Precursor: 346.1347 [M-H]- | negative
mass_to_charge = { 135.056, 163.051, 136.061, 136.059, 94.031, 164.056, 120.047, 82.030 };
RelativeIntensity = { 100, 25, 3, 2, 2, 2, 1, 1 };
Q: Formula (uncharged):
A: C16H21N5O2S
Q: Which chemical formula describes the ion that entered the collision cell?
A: C16H20N5O2S-
Q: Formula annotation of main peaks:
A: 163.051 C8H7N2O2-; 135.056 C7H7N2O-
Q: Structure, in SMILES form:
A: Cc1nc(C)c(CC(=O)N2CCN(Cc3cscn3)CC2)c(=O)[nH]1
Q: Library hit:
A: 2,6-dimethyl-5-(2-oxo-2-{4-[(1,3-thiazol-4-yl)methyl]piperazin-1-yl}ethyl)-3,4-dihydropyrimidin-4-one
Q: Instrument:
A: Bruker timsTOF Pro 2
Q: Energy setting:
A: 60 eV
Q: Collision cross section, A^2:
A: 178.8
